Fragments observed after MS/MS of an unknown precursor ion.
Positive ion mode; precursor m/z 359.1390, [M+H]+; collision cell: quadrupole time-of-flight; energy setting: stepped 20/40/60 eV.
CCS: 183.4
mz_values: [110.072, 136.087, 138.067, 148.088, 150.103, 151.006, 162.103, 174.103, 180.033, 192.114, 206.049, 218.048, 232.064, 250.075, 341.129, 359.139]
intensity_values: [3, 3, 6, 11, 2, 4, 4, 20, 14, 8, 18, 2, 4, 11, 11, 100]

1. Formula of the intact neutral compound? C17H19ClN6O
2. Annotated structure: C1CC1c1n[nH]c(C2CCC(CNc3ncc(Cl)c(C)c3C#N)O2)n1
